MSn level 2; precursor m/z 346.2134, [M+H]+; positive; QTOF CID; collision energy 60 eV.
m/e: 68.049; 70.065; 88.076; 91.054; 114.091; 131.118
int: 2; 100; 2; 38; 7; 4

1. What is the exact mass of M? 345.2052
2. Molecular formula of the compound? C19H27N3O3
3. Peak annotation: 114.091 C6H12NO+, 91.054 C7H7+, 70.065 C4H8N+
4. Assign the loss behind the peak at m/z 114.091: C13H16N2O2
5. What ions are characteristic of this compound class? 91.054 = benzyl/tropylium, 70.065 = pyrrolinium (proline/pyrrolidine immonium)
6. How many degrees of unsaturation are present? 8
7. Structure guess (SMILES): C(=O)(Cc1ccccc1)N1CCCC1C(=O)NCC1CN(C)CCO1
